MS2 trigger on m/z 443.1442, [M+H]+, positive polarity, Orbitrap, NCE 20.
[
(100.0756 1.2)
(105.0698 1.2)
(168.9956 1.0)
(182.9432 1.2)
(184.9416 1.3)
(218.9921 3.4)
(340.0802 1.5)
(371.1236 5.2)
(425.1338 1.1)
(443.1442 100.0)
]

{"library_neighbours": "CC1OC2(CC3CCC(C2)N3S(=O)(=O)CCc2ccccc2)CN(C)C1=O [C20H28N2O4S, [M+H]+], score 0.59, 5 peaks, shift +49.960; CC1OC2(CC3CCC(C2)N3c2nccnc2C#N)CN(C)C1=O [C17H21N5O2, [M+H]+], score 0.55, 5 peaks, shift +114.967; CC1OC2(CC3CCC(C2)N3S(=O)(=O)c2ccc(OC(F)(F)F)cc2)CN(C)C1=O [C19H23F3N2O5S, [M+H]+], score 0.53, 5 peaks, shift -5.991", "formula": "C20H24F2N2O5S", "smiles": "CC1OC2(CC3CCC(C2)N3C(=O)c2ccccc2S(=O)(=O)C(F)F)CN(C)C1=O"}
